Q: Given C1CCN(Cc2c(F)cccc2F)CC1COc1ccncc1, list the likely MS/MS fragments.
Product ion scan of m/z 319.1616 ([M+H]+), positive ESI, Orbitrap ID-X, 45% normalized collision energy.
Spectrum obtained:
|Ion m/z|Height|annotation|
|-----|-----|-----|
|96.0807|5|C6H10N+|
|98.0963|6|C6H12N+|
|127.0353|100|C7H5F2+|
|170.0776|11|C9H10F2N+|
|191.1179|3|C11H15N2O+|
|222.0728|9||
|224.1247|15|C13H16F2N+|
|319.1617|9|C18H21F2N2O+|
